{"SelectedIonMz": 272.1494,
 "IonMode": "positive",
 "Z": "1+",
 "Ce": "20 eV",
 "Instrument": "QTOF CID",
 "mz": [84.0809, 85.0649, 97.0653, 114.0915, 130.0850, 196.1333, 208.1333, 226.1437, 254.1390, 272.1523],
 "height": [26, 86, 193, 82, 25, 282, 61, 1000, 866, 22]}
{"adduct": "[M+H]+", "formula": "C13H21NO5", "groups": "carboxylic acid, amide", "smiles": "O=C(NCC1(C(=O)O)CCOCC1)C1CCCCO1"}
